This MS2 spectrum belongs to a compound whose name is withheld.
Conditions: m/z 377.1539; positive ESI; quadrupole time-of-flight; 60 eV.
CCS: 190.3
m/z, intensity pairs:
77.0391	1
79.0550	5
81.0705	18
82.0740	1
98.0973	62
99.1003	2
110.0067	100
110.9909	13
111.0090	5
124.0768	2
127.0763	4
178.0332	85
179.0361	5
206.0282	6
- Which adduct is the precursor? [M+H]+
- Precursor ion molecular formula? C19H25N2O4S+
- What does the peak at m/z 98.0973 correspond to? C6H12N+
- Give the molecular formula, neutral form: C19H24N2O4S
- RDBE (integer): 9
- Which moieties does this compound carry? ester; amide; thiophene
- Identified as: ethyl 1-{2-[5-methyl-2-(thiophen-2-yl)-1,3-oxazol-4-yl]acetamido}cyclohexane-1-carboxylate
- Best-matching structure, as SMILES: CCOC(=O)C1(NC(=O)Cc2nc(-c3cccs3)oc2C)CCCCC1
